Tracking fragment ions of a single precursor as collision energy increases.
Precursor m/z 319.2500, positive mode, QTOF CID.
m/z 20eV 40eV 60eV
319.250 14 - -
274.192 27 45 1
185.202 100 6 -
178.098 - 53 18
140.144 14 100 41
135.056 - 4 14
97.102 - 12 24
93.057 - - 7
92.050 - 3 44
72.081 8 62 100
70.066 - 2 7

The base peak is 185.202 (C11H25N2+) when the collision energy is low and 72.081 (C4H10N+) when it is high.
Question: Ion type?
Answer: [M+H]+
Question: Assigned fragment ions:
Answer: 274.192 C16H24N3O+, 185.202 C11H25N2+, 178.098 C9H12N3O+, 140.144 C9H18N+, 135.056 C7H7N2O+, 97.102 C7H13+, 92.050 C6H6N+, 72.081 C4H10N+
Question: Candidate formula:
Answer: C18H30N4O
Question: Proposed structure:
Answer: CN(C)CCN(CC1CCCCC1)C(=O)NCc1ccncc1
